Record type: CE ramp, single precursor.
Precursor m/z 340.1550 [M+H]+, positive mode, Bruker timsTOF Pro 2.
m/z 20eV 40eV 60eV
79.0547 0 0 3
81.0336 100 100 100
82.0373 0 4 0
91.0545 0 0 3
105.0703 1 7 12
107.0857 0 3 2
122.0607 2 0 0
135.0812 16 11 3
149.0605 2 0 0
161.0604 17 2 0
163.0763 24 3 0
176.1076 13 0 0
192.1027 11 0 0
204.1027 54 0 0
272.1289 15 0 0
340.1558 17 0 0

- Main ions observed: 272.1289 C16H18NO3+, 204.1027 C12H14NO2+, 192.1027 C11H14NO2+, 176.1076 C11H14NO+, 163.0763 C10H11O2+, 161.0604 C10H9O2+, 135.0812 C9H11O+, 105.0703 C8H9+
- Determine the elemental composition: C20H21NO4
- Canonical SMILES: Cc1cccc(OCC(=O)N(Cc2ccco2)Cc2ccco2)c1C
